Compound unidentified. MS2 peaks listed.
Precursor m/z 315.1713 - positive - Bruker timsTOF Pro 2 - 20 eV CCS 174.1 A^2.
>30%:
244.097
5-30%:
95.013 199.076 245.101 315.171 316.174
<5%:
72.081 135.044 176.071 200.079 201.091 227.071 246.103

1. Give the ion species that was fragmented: [M+H]+
2. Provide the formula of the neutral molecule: C18H22N2O3
3. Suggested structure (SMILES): COc1cccc(C(CNC(=O)c2ccco2)N2CCCC2)c1
4. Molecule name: N-[2-(3-methoxyphenyl)-2-(pyrrolidin-1-yl)ethyl]furan-2-carboxamide
